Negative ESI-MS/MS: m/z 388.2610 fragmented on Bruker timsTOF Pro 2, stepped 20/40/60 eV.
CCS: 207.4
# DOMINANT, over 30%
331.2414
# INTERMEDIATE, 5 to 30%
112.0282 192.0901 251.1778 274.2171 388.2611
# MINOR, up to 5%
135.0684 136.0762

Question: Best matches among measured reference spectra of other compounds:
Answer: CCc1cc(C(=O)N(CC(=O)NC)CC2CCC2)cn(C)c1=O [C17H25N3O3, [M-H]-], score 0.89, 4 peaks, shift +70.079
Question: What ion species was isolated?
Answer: [M-H]-
Question: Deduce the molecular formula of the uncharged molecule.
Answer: C22H35N3O3
Question: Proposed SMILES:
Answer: CCc1cc(C(=O)N(CC(=O)NC)CC2CCC(C(C)C)CC2)cn(C)c1=O
